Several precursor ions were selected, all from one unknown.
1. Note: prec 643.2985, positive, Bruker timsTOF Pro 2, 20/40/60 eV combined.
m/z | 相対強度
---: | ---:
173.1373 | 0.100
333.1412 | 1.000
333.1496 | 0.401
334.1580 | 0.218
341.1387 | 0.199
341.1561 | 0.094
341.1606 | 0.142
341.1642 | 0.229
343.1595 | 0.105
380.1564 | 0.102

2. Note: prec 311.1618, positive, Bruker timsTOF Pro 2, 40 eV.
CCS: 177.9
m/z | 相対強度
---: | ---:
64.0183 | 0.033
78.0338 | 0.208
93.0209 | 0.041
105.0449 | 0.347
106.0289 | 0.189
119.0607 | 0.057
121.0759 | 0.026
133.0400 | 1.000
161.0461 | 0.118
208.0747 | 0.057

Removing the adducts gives 310.1546 from 643.2985 as [2M+Na]+; 310.1545 from 311.1618 as [M+H]+.
FORMULA: C16H18N6O
FRAGMENTS: from the [M+H]+ precursor, 161.0461 C7H5N4O+, 133.0400 C7H5N2O+, 119.0607 C7H7N2+, 105.0449 C6H5N2+
SMILES: CCCNc1ccccc1NC(=O)c1cnc2c(c1)nnn2C
